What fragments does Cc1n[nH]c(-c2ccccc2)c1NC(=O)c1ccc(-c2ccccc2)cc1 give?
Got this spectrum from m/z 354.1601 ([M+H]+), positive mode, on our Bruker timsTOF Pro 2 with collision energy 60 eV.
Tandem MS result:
152.062|100, 153.070|75, 181.067|18, 151.055|17, 127.055|6, 128.062|4
CCS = 199.5
